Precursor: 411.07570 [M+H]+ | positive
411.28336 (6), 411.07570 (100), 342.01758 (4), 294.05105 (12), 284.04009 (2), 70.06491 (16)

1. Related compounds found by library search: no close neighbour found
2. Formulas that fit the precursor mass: C17H16F2N4O2S2 (+0.4 ppm), C10H17ClF6N2O6 (+1.2 ppm), C12H11F5N8OS (-3.0 ppm), C10H14F4N4O9 (-3.1 ppm); 124 CHNOPSFCl formulas within 5 ppm
3. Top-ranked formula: C17H16F2N4O2S2
4. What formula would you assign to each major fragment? 342.01758 C13H10F2N3O2S2+; 70.06491 C4H8N+
5. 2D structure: O=S(=O)(c1cccn2c(SCc3cc(F)cc(F)c3)nnc12)N1CCCC1
6. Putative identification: 1-[(3-{[(3,5-DIFLUOROPHENYL)METHYL]SULFANYL}-[1,2,4]TRIAZOLO[4,3-A]PYRIDIN-8-YL)SULFONYL]PYRROLIDINE
7. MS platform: Orbitrap ID-X
8. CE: NCE 20
